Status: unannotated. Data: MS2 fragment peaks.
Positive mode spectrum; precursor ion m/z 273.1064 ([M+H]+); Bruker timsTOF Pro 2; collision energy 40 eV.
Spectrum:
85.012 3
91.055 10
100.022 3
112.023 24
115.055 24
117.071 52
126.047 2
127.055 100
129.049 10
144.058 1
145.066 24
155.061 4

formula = C15H16N2OS
smiles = O=C(NCCc1cscn1)C1CC1c1ccccc1
